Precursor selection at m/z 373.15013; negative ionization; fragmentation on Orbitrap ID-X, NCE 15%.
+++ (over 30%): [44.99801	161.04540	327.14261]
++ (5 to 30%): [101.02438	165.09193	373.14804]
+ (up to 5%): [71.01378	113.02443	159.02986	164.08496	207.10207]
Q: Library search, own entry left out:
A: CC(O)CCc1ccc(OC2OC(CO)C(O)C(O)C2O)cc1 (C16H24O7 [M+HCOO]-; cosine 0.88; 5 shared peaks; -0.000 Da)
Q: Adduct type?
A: [M+HCOO]-
Q: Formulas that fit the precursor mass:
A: C16H24O7 (-0.8 ppm), C14H30Cl2N2S (+3.8 ppm), C15H22F2N4S (-4.3 ppm), C13H25FO8 (-4.3 ppm); 25 CHNOPSFCl formulas within 5 ppm
Q: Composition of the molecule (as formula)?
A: C16H24O7
Q: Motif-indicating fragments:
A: 113.02443 = hexuronic-acid or hexose ring fragment
Q: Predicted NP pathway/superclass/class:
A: Terpenoids > Monoterpenoids
Q: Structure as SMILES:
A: Cc1cc(O)c(C(C)C)cc1OC1OC(CO)C(O)C(O)C1O
Q: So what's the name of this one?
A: Zataroside B
Q: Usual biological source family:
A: Lamiaceae
